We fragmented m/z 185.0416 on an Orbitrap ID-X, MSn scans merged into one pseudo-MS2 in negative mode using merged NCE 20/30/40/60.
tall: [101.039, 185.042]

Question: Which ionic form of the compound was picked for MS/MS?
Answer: [M-H]-
Question: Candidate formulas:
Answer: C9H8F2O2 (-1.9 ppm), C4H9ClF2N4 (+2.7 ppm), C12H7FO (+4.2 ppm)
Question: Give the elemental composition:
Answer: C9H8F2O2
Question: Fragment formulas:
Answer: 101.039 C8H5-
Question: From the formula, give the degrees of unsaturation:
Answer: 5
Question: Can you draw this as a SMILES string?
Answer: CC(F)(F)c1ccc(C(=O)O)cc1
